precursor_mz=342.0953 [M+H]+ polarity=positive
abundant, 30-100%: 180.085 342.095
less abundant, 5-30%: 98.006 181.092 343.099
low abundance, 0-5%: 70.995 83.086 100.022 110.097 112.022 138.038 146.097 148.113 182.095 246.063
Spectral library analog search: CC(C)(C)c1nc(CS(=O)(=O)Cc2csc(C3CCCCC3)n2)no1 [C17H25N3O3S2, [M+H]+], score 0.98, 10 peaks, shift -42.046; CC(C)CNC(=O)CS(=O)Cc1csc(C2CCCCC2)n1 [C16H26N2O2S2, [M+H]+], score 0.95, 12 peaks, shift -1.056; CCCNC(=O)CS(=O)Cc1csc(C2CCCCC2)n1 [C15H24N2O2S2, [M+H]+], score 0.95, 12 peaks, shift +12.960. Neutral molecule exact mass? 341.0868. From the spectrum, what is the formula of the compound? C14H19N3O3S2. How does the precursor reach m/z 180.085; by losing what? C4H6N2O3S. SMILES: Cc1nc(CS(=O)(=O)Cc2csc(C3CCCCC3)n2)no1. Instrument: Bruker timsTOF Pro 2. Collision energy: 20/40/60 eV combined. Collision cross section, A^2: 176.7.
